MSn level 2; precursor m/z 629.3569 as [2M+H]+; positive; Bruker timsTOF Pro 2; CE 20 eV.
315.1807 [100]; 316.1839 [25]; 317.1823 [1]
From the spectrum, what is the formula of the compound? C17H22N4O2
Give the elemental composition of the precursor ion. C34H45N8O4+
